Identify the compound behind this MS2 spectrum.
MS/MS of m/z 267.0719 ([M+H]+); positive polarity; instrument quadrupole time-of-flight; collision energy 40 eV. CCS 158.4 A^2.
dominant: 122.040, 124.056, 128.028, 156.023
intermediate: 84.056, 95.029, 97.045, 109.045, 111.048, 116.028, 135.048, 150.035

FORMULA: C11H11FN4OS
SMILES: Cn1cnnc1SCC(=O)Nc1ccc(F)cc1
